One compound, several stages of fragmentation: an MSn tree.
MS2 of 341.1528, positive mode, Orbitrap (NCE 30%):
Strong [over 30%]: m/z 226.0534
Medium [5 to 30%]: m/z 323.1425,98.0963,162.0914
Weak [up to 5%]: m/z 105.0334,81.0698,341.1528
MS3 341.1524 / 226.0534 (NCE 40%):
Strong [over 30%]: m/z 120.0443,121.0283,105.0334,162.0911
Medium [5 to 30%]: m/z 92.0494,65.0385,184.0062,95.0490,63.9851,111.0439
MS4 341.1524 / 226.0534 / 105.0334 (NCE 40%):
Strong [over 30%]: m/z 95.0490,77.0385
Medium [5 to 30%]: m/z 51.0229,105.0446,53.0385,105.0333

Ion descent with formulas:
C16H25N2O4S+, minus C6H13NO gives C10H12NO3S+, minus C3H7NO2S gives C7H5O+
{"adduct": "[M+H]+", "formula": "C16H24N2O4S", "smiles": "CC(C)NS(=O)(=O)c1ccc(C(=O)N2CCC(C)C(O)C2)cc1"}
